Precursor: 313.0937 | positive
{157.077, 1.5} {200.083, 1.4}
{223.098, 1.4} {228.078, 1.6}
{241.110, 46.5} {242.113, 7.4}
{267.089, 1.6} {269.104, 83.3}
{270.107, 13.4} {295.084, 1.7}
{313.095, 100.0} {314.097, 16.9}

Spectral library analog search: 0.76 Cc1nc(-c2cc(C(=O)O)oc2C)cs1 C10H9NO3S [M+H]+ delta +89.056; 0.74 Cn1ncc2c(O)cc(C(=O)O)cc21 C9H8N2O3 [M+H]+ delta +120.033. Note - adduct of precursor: [M+H]+. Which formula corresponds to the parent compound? C15H12N4O4. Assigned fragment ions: 269.104 C14H13N4O2+; 241.110 C13H13N4O+. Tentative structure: Cc1nn2c(nc1=O)-c1ccccc1N1C(=O)CCC12C(=O)O. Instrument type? Bruker timsTOF Pro 2. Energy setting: 20 eV. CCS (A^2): 164.1.
